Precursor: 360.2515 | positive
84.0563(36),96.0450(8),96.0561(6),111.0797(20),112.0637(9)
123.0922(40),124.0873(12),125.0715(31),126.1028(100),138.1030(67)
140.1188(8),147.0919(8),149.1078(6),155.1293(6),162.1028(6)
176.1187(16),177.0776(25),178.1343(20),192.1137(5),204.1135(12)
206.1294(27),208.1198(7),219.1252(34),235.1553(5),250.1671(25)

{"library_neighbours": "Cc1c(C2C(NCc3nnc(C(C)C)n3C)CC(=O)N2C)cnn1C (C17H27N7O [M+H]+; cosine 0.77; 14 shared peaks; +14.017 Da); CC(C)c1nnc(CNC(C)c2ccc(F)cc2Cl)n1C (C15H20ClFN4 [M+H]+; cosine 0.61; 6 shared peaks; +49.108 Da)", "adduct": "[M+H]+", "formula": "C18H29N7O", "fragments": "219.1252 C11H15N4O+; 138.1030 C7H12N3+; 126.1028 C6H12N3+; 123.0922 C7H11N2+; 84.0563 C3H6N3+", "rdbe": "8", "smiles": "n1(C)nc(C)c(C2C(NCc3nnc(C)n3CCC)CC(=O)N2C)c1C", "instrument": "Bruker timsTOF Pro 2", "collision_energy": "40 eV", "ccs": "186.8"}
